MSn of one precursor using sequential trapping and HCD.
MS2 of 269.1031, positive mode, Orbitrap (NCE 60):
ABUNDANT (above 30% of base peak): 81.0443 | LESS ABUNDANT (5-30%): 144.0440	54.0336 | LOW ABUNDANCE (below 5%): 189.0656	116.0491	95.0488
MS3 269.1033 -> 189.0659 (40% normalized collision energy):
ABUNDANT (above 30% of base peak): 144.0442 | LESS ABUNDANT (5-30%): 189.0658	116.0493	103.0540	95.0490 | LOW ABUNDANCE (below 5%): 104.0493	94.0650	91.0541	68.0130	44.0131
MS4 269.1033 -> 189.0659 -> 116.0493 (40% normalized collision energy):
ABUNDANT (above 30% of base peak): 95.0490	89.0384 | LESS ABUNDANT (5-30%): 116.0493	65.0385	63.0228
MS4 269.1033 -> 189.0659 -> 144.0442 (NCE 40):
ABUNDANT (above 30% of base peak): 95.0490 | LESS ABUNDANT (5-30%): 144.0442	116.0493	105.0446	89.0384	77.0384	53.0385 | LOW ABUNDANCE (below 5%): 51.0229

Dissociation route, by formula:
C14H13N4O2+ -(C4H4N2)-> C10H9N2O2+ -(C2H3NO2)-> C8H6N+
C14H13N4O2+ -(C4H4N2)-> C10H9N2O2+ -(CH3NO)-> C9H6NO+
Anyone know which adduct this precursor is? [M+H]+
Candidate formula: C14H12N4O2
Structure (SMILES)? O=C(NCc1cnc[nH]1)c1cc(-c2ccccc2)no1
